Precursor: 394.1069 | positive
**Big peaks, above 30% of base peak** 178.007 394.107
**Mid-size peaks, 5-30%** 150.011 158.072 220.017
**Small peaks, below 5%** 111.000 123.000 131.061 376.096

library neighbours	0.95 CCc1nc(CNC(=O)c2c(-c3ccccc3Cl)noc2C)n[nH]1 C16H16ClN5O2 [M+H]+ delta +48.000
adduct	[M+H]+
neutral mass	393.0993
candidate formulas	C20H16ClN5O2 (+0.9 ppm), C10H25ClN5O5PS (-1.6 ppm), C13H29ClNO4PS2 (+8.2 ppm); 152 CHNOPSFCl formulas within 10 ppm
formula	C20H16ClN5O2
rdbe	15
groups	amide, benzene ring, aryl chloride
smiles	c1(C)onc(-c2ccccc2Cl)c1C(=O)NCc1ncnn1-c1ccccc1
instrument	Bruker timsTOF Pro 2
collision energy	stepped 20/40/60 eV
ccs	186.4
